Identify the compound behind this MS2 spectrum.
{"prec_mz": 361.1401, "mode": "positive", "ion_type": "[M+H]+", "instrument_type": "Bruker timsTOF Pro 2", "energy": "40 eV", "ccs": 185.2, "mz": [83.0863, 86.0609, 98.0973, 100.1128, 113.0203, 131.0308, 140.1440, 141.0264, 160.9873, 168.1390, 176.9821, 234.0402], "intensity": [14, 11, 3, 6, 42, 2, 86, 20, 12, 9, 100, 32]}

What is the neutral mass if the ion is [M+H]+? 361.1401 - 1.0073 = 360.1328 Da.
Taking C16H22F2N2O3S from the 96 candidates at 10 ppm (+2.5 ppm error, RDBE 6).
Which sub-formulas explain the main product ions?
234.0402 C9H10F2NO2S+, loss of C7H13NO
176.9821 C6H3F2O2S+, loss of C10H20N2O
160.9873 C6H3F2OS+, loss of C10H20N2O2
140.1440 C9H18N+, loss of C7H5F2NO3S
113.0203 C6H3F2+, loss of C10H20N2O3S
86.0609 C4H8NO+, loss of C12H15F2NO2S
83.0863 C6H11+, loss of C10H12F2N2O3S
Cleaved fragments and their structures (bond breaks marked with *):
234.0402 *C(C)(C)NS(=O)(=O)c1ccc(F)c(F)c1
176.9821 *S(=O)(=O)c1ccc(F)c(F)c1
113.0203 *c1ccc(F)c(F)c1
83.0863 *CC1CCCC1
All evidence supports C16H22F2N2O3S with the connectivity CC(C)(NS(=O)(=O)c1ccc(F)c(F)c1)C(=O)NCC1CCCC1.
